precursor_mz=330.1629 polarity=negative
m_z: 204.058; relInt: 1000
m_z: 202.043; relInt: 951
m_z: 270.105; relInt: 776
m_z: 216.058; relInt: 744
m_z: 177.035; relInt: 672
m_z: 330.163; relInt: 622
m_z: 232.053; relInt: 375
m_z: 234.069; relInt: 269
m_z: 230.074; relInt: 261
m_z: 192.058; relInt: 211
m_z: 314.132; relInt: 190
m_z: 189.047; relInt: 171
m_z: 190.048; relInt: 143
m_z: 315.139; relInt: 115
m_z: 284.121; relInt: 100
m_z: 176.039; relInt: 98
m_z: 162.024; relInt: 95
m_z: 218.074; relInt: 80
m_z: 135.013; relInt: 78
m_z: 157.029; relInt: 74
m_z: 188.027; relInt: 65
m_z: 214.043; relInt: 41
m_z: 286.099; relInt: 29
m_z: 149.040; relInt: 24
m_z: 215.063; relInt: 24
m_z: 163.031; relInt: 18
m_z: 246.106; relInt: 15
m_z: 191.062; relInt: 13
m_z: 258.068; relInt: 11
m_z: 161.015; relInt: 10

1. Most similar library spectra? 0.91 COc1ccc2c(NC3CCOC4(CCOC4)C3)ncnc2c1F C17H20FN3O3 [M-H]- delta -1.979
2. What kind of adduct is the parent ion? [M-H]-
3. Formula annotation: C18H22FN3O2
4. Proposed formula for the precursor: C18H21FN3O2-
5. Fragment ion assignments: 270.105 C15H13FN3O-, 204.058 C10H7FN3O-, 202.043 C10H5FN3O-
6. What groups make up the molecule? methoxy; benzene ring; pyrimidine; aryl fluoride
7. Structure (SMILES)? COc1ccc2c(NC3CCOC4(CCCC4)C3)ncnc2c1F
8. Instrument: Bruker timsTOF Pro 2
9. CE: 40 eV
10. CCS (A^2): 183.6
